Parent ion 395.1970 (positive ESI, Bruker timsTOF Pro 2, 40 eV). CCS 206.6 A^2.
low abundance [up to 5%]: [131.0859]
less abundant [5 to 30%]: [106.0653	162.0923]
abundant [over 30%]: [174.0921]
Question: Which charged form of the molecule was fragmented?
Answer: [M+H]+
Question: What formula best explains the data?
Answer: C23H26N2O4
Question: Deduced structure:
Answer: CC1(C)Cc2cccc(OCC(=O)NCc3ccc(N4CCCC4=O)cc3)c2O1
Question: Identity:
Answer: 2-[(2,2-dimethyl-2,3-dihydro-1-benzofuran-7-yl)oxy]-N-{[4-(2-oxopyrrolidin-1-yl)phenyl]methyl}acetamide
